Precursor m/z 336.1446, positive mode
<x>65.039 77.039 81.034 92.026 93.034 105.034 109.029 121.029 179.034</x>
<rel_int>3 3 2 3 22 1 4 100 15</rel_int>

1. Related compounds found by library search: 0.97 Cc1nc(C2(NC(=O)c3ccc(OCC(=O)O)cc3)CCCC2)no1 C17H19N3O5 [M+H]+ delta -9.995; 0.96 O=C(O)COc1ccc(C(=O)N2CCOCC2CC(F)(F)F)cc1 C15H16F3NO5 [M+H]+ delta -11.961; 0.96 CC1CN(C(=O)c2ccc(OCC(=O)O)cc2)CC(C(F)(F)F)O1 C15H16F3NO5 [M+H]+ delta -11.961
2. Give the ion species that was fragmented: [M+H]+
3. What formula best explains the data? C17H21NO6
4. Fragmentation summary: 179.034 C9H7O4+; 121.029 C7H5O2+; 93.034 C6H5O+
5. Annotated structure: O=C(O)COc1ccc(C(=O)N2CCOCC2C2CCCO2)cc1
6. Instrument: Bruker timsTOF Pro 2
7. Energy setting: 60 eV
8. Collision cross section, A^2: 179.4
